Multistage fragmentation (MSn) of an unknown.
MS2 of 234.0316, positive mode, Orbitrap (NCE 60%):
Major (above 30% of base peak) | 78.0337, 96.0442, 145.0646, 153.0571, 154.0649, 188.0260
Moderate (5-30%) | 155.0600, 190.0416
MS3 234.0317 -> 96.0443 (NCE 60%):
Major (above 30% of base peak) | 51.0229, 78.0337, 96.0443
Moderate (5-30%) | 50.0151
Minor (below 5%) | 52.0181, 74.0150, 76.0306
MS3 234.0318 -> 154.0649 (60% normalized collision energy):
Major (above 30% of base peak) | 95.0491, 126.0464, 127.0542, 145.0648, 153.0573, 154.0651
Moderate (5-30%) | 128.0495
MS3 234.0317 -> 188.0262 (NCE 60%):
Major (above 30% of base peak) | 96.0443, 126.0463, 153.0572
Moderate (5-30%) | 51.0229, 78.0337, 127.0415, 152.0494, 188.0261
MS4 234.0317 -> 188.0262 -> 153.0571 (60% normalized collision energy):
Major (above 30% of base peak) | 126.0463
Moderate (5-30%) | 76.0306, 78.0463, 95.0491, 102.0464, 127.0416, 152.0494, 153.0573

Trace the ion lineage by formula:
C12H9ClNO2+ -(CHClO2)-> C11H8N+
C12H9ClNO2+ -(CH2O2)-> C11H7ClN+ -(Cl)-> C11H7N+
Question: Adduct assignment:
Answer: [M+H]+
Question: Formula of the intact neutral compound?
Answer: C12H8ClNO2
Question: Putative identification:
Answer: 2-chloro-5-(pyridin-2-yl)benzoic acid
Question: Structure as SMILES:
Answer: O=C(O)c1cc(-c2ccccn2)ccc1Cl
